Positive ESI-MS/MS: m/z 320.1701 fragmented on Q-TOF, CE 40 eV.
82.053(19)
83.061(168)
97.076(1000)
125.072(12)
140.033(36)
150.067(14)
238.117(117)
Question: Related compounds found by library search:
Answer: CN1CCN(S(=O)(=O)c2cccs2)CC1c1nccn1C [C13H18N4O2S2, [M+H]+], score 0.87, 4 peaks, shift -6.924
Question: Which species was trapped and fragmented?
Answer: [M+H]+
Question: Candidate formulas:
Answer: C15H24ClF2N3 (+0.4 ppm), C13H20F3N5O (+2.6 ppm), C15H21N5O3 (-5.1 ppm), C18H25NO2S (+7.0 ppm); 21 CHNOPSFCl formulas within 10 ppm
Question: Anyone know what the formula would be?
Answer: C13H20F3N5O
Question: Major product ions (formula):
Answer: 238.117 C9H15F3N3O+, 140.033 C4H5F3NO+, 97.076 C5H9N2+, 83.061 C4H7N2+
Question: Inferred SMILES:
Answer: CN(CC(F)(F)F)C(=O)N1CCN(C)C(c2nccn2C)C1
